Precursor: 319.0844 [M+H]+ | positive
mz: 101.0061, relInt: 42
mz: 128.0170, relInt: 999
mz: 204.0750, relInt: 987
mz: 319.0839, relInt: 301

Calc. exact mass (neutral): 318.0762
Neutral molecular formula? C12H13F3N4OS
Give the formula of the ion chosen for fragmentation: C12H14F3N4OS+
Fragment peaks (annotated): 204.0750 C8H9F3N3+, 128.0170 C5H6NOS+
Putative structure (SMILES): COc1nscc1CN(C)c1nc(C)cc(C(F)(F)F)n1
Which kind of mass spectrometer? Bruker timsTOF Pro 2
CE: 20 eV
